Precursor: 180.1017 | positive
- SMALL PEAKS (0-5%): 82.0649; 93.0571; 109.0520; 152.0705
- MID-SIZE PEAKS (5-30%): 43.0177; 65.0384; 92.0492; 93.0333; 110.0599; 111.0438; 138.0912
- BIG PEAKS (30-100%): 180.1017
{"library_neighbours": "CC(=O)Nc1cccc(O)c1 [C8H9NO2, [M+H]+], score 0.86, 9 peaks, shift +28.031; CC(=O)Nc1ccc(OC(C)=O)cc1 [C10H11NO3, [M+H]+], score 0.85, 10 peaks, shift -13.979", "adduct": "[M+H]+", "neutral_mass": "179.0946", "candidate_formulas": "C10H13NO2 (-1.1 ppm), C5H14ClN5 (+3.6 ppm)", "formula": "C10H13NO2", "neutral_losses": "C2H2O (ketene) to 138.0912", "class": "Anilides", "smiles": "N(C(C)=O)c1ccc(OCC)cc1", "name": "phenacetin", "instrument": "Orbitrap ID-X, MSn scans merged into one pseudo-MS2", "collision_energy": "merged NCE 15/20/30/40/60"}
